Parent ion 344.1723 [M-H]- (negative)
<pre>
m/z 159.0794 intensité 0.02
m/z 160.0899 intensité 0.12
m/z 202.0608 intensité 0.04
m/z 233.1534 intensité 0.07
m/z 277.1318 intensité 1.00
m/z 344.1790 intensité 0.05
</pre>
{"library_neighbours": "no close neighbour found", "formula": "C17H23N5O3", "precursor_ion": "C17H22N5O3-", "fragments": "277.1318 C13H17N4O3-; 202.0608 C10H8N3O2-; 160.0899 C9H10N3-", "smiles": "CN1CCOC(CNC(=O)c2conc2C2CC2)C1c1ccnn1C", "instrument": "Bruker timsTOF Pro 2", "collision_energy": "20 eV", "ccs": "181.1"}
